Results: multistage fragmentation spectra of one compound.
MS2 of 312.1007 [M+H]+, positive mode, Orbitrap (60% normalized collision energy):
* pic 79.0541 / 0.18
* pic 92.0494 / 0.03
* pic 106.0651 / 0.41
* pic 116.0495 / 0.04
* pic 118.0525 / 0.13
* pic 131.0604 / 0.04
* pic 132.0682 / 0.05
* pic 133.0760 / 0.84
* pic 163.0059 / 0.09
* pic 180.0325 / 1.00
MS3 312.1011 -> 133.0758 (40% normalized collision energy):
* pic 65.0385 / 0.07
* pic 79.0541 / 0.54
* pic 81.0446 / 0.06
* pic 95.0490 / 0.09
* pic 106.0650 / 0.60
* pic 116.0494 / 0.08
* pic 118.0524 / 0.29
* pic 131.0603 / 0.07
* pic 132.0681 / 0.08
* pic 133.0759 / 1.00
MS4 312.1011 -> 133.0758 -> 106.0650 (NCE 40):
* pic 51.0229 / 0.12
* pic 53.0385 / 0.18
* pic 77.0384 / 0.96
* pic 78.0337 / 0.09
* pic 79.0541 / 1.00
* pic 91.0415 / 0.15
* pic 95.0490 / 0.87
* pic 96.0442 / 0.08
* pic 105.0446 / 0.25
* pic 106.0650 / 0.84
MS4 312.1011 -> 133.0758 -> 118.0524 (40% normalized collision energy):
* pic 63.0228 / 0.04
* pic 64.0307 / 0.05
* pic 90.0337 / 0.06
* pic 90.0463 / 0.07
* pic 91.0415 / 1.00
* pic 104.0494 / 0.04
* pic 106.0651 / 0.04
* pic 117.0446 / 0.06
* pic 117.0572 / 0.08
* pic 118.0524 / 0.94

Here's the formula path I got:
C16H15ClN5+ -(C8H6ClN3)-> C8H9N2+ -(CHN)-> C7H8N+
C16H15ClN5+ -(C8H6ClN3)-> C8H9N2+ -(CH3)-> C7H6N2+
Elemental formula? C16H14ClN5
Translate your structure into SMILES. c1(Cl)ccc2ncnc(N3C4CCC3c3cn[nH]c3C4)c2c1
